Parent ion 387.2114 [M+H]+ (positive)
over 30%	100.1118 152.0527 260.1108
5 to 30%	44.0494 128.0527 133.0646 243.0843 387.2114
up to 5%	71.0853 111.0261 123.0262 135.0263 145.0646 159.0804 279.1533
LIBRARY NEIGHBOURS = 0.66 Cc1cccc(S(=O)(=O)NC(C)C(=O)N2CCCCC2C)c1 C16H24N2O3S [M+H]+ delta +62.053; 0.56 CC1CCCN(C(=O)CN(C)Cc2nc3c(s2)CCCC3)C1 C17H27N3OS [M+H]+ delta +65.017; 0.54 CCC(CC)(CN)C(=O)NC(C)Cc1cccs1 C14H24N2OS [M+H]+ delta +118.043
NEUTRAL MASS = 386.2028
FORMULA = C22H30N2O2S
CLASS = Carboxylic acids and derivatives / Amino acids, peptides, and analogues
SMILES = CCC(C)CNCC(=O)N1CCc2sccc2C1COc1cccc(C)c1
NAME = RU-SKI 43
INSTRUMENT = Orbitrap ID-X
COLLISION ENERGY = NCE 30%
